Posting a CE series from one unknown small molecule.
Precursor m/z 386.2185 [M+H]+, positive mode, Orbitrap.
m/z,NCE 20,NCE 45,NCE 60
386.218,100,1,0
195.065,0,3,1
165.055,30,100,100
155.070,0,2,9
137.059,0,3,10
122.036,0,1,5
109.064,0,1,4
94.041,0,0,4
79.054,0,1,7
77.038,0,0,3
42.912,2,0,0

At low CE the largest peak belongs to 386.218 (C20H28N5O3+); by high CE, 165.055 (C9H9O3+) is largest.
Formula: C20H27N5O3
Smiles: CCNc1cc(C)nc(N2CCN(C(=O)c3ccc(OC)c(OC)c3)CC2)n1
